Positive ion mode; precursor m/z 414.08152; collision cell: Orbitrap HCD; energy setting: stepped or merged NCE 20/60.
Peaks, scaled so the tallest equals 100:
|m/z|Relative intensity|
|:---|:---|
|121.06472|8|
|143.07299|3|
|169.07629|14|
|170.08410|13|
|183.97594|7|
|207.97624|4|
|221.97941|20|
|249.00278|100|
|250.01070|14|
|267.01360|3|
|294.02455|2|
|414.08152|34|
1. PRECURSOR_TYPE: [M+H]+
2. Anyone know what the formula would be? C20H20BrN3O2
3. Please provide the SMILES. O=C(NCCc1ccc(O)cc1)C1CCC2=Nc3ccc(Br)cc3CN21
4. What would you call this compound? (Rac)-NMDAR antagonist 1
